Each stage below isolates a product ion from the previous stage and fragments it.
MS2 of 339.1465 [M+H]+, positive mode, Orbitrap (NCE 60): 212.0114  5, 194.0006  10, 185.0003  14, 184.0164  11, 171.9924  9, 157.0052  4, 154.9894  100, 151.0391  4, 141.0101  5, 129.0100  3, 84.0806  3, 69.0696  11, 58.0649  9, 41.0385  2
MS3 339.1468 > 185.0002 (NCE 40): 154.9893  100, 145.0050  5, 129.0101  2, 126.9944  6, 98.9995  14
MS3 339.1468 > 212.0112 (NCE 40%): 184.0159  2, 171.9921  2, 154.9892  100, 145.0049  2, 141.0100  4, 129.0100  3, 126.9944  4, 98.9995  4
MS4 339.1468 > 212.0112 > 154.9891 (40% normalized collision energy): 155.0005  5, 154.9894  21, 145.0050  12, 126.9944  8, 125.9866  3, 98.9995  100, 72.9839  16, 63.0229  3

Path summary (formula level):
C17H24ClN2O3+ -(C8H17N)-> C9H7ClNO3+ -(C2H3NO)-> C7H4ClO2+
- Provide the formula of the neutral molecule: C17H23ClN2O3
- Structure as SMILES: CC(C)N(C(=O)COc1ccc(Cl)cc1C(N)=O)C1CCCC1
